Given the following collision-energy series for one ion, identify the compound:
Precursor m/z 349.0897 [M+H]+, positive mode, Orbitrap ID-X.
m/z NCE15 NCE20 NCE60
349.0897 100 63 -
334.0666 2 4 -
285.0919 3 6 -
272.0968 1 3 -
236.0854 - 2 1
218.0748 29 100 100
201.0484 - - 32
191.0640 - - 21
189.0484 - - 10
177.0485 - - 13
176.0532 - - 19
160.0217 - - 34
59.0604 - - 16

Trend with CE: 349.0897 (C14H17N6OS2+) dominant early, 218.0748 (C11H12N3S+) dominant late.
Fragments: 218.0748 C11H12N3S+; 201.0484 C11H9N2S+; 191.0640 C10H11N2S+; 189.0484 C10H9N2S+
Formula: C14H16N6OS2
Smiles: C[S+]([O-])c1nncn1Cc1nc(N)c2c3c(sc2n1)CCCC3
